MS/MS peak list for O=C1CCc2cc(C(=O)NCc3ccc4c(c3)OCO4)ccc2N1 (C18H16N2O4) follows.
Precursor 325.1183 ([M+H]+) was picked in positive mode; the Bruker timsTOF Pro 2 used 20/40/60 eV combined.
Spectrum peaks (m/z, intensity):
over 30%: 135.0446 [C8H7O2+]
5 to 30%: 77.0391 [C6H5+] / 174.0556 [C10H8NO2+]
up to 5%: 79.0546 [C6H7+] / 105.0340 [C7H5O+]
